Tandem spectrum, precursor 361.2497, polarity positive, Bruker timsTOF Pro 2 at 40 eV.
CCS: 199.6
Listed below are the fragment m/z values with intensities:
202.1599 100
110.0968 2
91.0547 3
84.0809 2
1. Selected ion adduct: [M+H]+
2. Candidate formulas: C21H32N2O3 (+3.1 ppm), C14H29FN8O2 (+7.4 ppm), C21H35ClF2 (+8.0 ppm); 20 CHNOPSFCl formulas within 10 ppm
3. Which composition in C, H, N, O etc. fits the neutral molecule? C21H32N2O3
4. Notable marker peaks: 91.0547 = benzyl/tropylium
5. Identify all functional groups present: carboxylic acid, amide, tertiary amine, benzene ring, piperidine
6. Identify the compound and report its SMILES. C(=O)(NC(CC(C)C)C(=O)O)C(C)N1CCC(Cc2ccccc2)CC1
